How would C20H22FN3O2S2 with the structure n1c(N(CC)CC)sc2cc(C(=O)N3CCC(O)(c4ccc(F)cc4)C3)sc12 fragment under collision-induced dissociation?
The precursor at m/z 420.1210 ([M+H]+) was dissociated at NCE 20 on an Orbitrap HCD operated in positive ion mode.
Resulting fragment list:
420.121 8, 402.111 42, 239.031 100, 190.066 6, 162.071 13
